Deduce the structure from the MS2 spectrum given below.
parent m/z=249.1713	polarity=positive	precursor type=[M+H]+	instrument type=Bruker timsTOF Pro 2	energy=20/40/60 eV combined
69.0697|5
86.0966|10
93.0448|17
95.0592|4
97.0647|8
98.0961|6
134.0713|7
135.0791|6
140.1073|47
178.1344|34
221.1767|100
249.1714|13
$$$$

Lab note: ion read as [M+H]+, so M = 249.1713 - 1.0073 = 248.1640 Da.
Formula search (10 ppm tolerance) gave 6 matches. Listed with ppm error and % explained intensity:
C13H20N4O +1.3 ppm, 100%
C10H21FN4O2 -3.3 ppm, 72%
C11H25N2O2P -5.4 ppm, 86%
C12H25ClN2O -6.1 ppm, 64%
C12H24O5 +6.6 ppm, 43%
The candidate C13H20N4O wins on explained fragment intensity; error +1.3 ppm, RDBE 6.
How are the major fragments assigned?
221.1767 C12H21N4+, loss of carbon monoxide (CO)
178.1344 C10H16N3+, loss of C3H5NO
140.1073 C8H14NO+, loss of C5H7N3
134.0713 C7H8N3+, loss of C6H13NO
97.0647 C6H9O+, loss of C7H12N4
93.0448 C5H5N2+, loss of C8H16N2O
86.0966 C5H12N+, loss of C8H9N3O
Structure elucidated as CCCC1(C)C(=O)NCCN1Cc1cncnc1; its formula is C13H20N4O.
